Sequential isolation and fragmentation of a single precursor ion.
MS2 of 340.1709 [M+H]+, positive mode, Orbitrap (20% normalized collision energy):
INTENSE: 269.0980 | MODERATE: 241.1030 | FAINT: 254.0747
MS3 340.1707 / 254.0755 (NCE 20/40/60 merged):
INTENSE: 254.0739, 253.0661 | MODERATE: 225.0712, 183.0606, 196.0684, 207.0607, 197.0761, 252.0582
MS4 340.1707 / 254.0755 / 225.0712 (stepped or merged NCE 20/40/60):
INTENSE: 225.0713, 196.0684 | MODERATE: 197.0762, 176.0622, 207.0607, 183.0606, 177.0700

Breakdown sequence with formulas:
C21H23FNO2+, minus C5H12N gives C16H11FO2+, minus CHO gives C15H10FO+
formula	C21H22FNO2
smiles	C1CCN(CC2=C(c3ccc(F)cc3)c3cc(OC)ccc3OC2)C1
